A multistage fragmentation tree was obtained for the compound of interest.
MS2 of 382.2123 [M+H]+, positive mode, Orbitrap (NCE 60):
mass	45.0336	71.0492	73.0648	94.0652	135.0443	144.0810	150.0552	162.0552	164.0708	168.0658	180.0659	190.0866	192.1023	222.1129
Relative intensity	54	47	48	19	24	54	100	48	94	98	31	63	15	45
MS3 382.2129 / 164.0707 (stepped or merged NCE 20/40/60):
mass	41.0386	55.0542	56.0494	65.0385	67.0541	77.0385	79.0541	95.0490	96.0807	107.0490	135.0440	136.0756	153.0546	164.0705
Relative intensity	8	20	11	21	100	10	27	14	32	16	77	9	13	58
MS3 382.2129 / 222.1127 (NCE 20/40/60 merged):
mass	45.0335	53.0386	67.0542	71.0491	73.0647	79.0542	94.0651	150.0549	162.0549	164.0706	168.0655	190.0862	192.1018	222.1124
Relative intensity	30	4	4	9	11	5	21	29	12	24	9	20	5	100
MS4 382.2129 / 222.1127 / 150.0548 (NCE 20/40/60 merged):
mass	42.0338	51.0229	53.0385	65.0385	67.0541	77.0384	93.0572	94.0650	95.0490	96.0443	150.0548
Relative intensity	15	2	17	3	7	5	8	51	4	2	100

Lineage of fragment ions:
C22H28N3O3+, minus C13H18N2O gives C9H10NO2+
C22H28N3O3+, minus C10H12N2 gives C12H16NO3+, minus C4H8O gives C8H8NO2+
Q: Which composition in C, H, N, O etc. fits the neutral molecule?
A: C22H27N3O3
Q: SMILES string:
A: COCCCn1c(C)cc(C)c(C(=O)NCCc2c[nH]c3ccccc23)c1=O
